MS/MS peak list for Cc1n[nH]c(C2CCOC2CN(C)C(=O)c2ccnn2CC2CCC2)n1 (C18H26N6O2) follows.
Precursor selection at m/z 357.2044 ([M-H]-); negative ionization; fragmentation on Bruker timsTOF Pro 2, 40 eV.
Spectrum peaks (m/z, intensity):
Peak m/z  Int. [%]  annotation
67.0309   35        C3H3N2-
108.0820  74        C7H10N-
121.0638  2
122.0721  6         C6H8N3-
124.0512  3         C5H6N3O-
134.0721  94        C7H8N3-
135.0924  100       C8H11N2-
136.0895  18        C7H10N3-
149.0827  6         C7H9N4-
164.0827  6         C8H10N3O-
192.1146  66        C10H14N3O-
327.1944  2         C17H23N6O-
357.2055  5         C18H25N6O2-
